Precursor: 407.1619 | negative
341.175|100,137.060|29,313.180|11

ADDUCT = [M+Cl]-
CANDIDATE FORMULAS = C17H28F4O4 (+0.3 ppm), C17H29ClN4O3 (-0.9 ppm), C22H28O5 (-3.2 ppm), C16H26F2N6S (+4.6 ppm); 30 CHNOPSFCl formulas within 5 ppm
FORMULA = C22H28O5
FRAGMENTS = 341.175 C21H25O4-; 313.180 C20H25O3-; 137.060 C8H9O2-
SMILES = CC1CC2C3CCC4=CC(=O)C=CC4(C)C3C(=O)CC2(C)C1(O)C(=O)CO
NAME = meprednisone
INSTRUMENT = Orbitrap ID-X
COLLISION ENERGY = NCE 30
